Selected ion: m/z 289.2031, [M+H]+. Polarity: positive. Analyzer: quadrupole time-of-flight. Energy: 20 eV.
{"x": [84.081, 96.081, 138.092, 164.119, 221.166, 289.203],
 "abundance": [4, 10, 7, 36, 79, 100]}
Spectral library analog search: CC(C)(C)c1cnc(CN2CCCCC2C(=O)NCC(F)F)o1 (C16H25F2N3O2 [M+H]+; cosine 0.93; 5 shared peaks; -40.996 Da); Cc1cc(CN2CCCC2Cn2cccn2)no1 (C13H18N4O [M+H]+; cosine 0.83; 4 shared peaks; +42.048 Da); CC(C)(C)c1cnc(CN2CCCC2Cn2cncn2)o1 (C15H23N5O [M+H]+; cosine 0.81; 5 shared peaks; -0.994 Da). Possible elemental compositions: C16H24N4O (+2.8 ppm), C16H32S2 (+4.4 ppm), C15H28O5 (+7.5 ppm), C9H21FN10 (+8.2 ppm); 9 CHNOPSFCl formulas within 10 ppm. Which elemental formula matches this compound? C16H24N4O. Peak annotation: 221.166 C13H21N2O+; 164.119 C9H14N3+; 96.081 C6H10N+. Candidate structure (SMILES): CC(C)(C)c1cnc(CN2CCCC2Cn2cccn2)o1.
